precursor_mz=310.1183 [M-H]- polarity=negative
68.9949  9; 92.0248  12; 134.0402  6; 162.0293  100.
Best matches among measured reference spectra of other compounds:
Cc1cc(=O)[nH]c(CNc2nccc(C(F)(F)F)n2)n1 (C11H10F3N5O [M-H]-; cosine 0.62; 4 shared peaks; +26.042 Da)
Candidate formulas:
C14H21ClF3NO (-2.6 ppm), C15H16F3N3O (+3.3 ppm), C15H19F2N3S (-3.9 ppm), C8H19FN7O3P (-4.9 ppm); 37 CHNOPSFCl formulas within 10 ppm
Which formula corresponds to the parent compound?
C15H16F3N3O
Neutral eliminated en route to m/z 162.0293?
C10H12O
What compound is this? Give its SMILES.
CC(c1ccccc1)C(CO)Nc1nccc(C(F)(F)F)n1
Compound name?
3-phenyl-2-{[4-(trifluoromethyl)pyrimidin-2-yl]amino}butan-1-ol
Instrument:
Bruker timsTOF Pro 2
Collision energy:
40 eV
CCS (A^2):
166.9
